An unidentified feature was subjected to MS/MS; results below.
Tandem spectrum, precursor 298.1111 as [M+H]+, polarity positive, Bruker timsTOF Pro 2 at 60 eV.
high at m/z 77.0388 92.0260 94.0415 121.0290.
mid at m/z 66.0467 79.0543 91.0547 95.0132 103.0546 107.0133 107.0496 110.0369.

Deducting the [M+H]+ adduct from the precursor gives 298.1111 - 1.0073 = 297.1038 Da.
Formula: C14H19NO4S, +1.2 ppm, RDBE 6 (one of 32 candidates at 10 ppm).
Can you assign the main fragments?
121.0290 C7H5O2+, loss of C7H15NO2S
107.0496 C7H7O+, loss of C7H13NO3S
94.0415 C6H6O+, loss of C8H14NO3S
92.0260 C6H4O+, loss of C8H16NO3S
77.0388 C6H5+, loss of C8H15NO4S; phenyl
The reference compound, C=CCN(CC=C)S(=O)(=O)c1ccc(OC)c(OC)c1, has the formula C14H19NO4S.
